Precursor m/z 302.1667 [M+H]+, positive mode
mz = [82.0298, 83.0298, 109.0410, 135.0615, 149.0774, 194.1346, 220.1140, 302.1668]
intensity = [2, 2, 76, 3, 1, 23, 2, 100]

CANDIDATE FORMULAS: C17H20FN3O (+1.3 ppm), C9H19N9O3 (-5.5 ppm), C10H17F2N9 (+6.4 ppm); 21 CHNOPSFCl formulas within 10 ppm
FORMULA: C17H20FN3O
PRECURSOR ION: C17H21FN3O+
FRAGMENTS: 194.1346 C12H17FN+, 109.0410 C5H5N2O+
SMILES: Cc1[nH]ncc1C(=O)N1CCC(Cc2ccc(F)cc2)CC1
NAME: 4-[(4-fluorophenyl)methyl]-1-(5-methyl-1H-pyrazole-4-carbonyl)piperidine
INSTRUMENT: Bruker timsTOF Pro 2
COLLISION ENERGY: stepped 20/40/60 eV
CCS: 177.1
